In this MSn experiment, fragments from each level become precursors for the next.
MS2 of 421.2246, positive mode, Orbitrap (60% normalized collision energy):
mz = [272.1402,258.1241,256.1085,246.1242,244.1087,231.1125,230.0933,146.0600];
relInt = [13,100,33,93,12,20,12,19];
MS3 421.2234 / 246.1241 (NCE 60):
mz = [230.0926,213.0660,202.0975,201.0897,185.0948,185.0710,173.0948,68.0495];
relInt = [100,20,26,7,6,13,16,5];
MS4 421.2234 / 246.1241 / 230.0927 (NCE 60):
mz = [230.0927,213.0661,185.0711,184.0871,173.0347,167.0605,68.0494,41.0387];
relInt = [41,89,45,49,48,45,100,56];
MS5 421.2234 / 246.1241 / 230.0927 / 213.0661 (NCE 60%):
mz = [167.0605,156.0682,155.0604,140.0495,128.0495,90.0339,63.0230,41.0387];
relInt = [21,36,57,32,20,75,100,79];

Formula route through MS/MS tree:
C24H29N4O3+, minus C11H13NO gives C13H16N3O2+, minus CH4 gives C12H12N3O2+, minus H3N gives C12H9N2O2+
1. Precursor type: [M+H]+
2. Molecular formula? C24H28N4O3
3. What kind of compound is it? Organoheterocyclic compounds > Diazinanes > Piperazines
4. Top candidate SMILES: C1CC1c1nc(N2CCN(c3ccccc3OC)CC2)c2cc(OC)c(OC)cc2n1
